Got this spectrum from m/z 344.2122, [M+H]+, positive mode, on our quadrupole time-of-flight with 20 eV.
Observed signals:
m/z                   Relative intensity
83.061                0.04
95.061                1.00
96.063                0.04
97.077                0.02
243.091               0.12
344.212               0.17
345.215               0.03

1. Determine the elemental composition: C15H29N5O2S
2. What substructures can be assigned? tertiary amine, sulfonamide, piperazine, pyrazole
3. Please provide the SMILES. CCCN(CCC)S(=O)(=O)N1CCN(Cc2ccnn2C)CC1
